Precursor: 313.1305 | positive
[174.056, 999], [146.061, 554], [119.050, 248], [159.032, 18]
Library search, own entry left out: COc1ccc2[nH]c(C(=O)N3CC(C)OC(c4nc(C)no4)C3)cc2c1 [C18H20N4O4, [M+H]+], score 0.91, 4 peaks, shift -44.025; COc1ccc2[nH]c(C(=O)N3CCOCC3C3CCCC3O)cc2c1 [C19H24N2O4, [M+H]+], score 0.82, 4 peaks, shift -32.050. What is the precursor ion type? [M+H]+. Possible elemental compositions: C16H16N4O3 (+3.1 ppm), C8H21ClN8OS (-4.9 ppm), C13H20N4O3S (-7.7 ppm); 41 CHNOPSFCl formulas within 10 ppm. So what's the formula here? C16H16N4O3. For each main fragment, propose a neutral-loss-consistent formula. 174.056 C10H8NO2+; 146.061 C9H8NO+. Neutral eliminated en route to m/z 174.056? C6H9N3O. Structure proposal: COc1ccc2[nH]c(C(=O)NCc3nnc(C4CC4)o3)cc2c1. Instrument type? Bruker timsTOF Pro 2. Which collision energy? 40 eV. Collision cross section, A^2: 180.3.
